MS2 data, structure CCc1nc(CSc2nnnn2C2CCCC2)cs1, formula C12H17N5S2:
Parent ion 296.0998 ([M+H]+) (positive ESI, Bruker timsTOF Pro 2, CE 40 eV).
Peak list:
|m/z|rel_int|ion|
|-----|-----|-----|
|158.010|346|C6H8NS2+|
|126.038|1000|C6H8NS+|
|114.038|144|C5H8NS+|
|102.968|479||
|76.952|162||
|70.995|161||
